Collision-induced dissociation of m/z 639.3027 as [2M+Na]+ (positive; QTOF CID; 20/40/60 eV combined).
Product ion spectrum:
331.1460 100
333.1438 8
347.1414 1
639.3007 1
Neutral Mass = 308.1558
Formula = C16H24N2O2S
